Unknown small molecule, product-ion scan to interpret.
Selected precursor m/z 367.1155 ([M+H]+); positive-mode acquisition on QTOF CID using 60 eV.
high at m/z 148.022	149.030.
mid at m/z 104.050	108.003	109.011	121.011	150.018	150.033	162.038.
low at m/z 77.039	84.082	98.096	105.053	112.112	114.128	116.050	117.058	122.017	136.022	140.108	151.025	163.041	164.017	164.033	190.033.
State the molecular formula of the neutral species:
C17H22N2O3S2
Structural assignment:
O=C(CS(=O)(=O)Cc1nc2ccccc2s1)N1CCCCCCC1
